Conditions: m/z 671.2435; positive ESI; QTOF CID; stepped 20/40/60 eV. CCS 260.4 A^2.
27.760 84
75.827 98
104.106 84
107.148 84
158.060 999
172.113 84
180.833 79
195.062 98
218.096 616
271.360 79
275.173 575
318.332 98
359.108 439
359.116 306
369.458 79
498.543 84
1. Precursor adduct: [2M+Na]+
2. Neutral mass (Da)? 324.1274
3. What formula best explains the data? C19H17FN2O2
4. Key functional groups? amide; lactam; benzene ring; aryl fluoride
5. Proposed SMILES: C=C1c2ccccc2C(=O)N1CC(=O)NCCc1cccc(F)c1
6. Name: N-[2-(3-fluorophenyl)ethyl]-2-(1-methylidene-3-oxo-2,3-dihydro-1H-isoindol-2-yl)acetamide
